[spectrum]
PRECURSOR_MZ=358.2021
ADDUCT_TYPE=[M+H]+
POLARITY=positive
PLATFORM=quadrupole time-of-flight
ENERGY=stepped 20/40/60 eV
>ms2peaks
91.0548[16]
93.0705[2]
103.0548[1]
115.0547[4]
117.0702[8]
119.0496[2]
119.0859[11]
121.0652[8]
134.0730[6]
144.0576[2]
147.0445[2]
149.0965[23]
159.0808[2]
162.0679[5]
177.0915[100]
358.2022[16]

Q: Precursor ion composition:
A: C21H28NO4+
Q: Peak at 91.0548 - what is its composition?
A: C7H7+
Q: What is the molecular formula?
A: C21H27NO4
Q: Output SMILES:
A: C1c2cc(OC)cc(CN(CCO)Cc3ccccc3OC)c2OC1C
